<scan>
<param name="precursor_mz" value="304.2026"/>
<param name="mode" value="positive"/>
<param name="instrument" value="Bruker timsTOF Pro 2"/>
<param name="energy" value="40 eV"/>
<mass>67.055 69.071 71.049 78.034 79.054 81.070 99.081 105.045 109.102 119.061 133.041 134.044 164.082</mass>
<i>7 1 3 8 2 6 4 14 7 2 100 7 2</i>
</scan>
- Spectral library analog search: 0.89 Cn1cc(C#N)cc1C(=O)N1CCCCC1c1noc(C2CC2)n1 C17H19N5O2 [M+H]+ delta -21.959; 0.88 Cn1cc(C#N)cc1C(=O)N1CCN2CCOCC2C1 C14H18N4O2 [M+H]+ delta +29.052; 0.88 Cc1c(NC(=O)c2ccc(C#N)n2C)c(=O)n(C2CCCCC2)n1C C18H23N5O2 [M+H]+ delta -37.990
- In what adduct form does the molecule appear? [M+H]+
- Candidate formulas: C14H26FN3O3 (-1.6 ppm), C17H25N3O2 (+2.1 ppm), C12H23F2N7 (-9.8 ppm); 10 CHNOPSFCl formulas within 10 ppm
- Molecular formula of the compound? C17H25N3O2
- Compound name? 4-cyano-N-(2,2-diethyl-3-methoxycyclobutyl)-N,1-dimethyl-1H-pyrrole-2-carboxamide
- Tentative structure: N(C)(C(=O)c1cc(C#N)cn1C)C1CC(OC)C1(CC)CC
